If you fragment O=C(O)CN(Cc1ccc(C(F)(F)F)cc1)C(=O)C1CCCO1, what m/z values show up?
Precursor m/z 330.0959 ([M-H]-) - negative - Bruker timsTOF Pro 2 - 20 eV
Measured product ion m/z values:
113.0609 3 C6H9O2-
159.0428 100 C8H6F3-
214.0487 6 C10H7F3NO-
238.0848 3 C13H11F3N-
268.0962 29 C14H13F3NO-
286.1064 10 C14H15F3NO2-
330.0961 96 C15H15F3NO4-
